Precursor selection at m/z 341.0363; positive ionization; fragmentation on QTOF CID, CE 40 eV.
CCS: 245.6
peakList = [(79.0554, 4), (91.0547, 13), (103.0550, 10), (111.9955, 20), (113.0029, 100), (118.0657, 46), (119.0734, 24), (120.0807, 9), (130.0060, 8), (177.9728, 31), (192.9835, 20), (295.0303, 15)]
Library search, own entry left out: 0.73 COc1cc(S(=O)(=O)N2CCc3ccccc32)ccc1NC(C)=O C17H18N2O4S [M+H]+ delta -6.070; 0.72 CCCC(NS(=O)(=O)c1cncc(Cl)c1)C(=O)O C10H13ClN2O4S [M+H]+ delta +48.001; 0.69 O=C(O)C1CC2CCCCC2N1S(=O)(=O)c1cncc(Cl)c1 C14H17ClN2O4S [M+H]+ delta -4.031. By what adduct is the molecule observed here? [M+H]+. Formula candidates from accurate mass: C14H13ClN2O4S (+1.7 ppm), C15H14ClFN2S2 (+5.7 ppm), C13H16ClF2O2PS (+7.4 ppm), C8H18Cl2N2O6S (+8.1 ppm), C11H9ClN6O5 (-9.6 ppm); 134 CHNOPSFCl formulas within 10 ppm. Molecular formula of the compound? C14H13ClN2O4S. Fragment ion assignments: 295.0303 C13H12ClN2O2S+, 192.9835 C5H6ClN2O2S+, 177.9728 C5H5ClNO2S+, 119.0734 C8H9N+, 118.0657 C8H8N+, 111.9955 C5H3ClN+, 103.0550 C8H7+, 91.0547 C7H7+. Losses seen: CH2O2 (formic acid (or H2O + CO)) to 295.0303. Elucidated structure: O=C(O)C(Cc1ccccc1)NS(=O)(=O)c1cncc(Cl)c1.
